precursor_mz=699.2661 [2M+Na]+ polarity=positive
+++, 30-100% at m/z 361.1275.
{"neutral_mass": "338.1379", "formula": "C18H18N4O3", "fragments": "361.1275 C18H18N4NaO3+", "instrument": "Bruker timsTOF Pro 2", "collision_energy": "60 eV", "ccs": "241.2"}
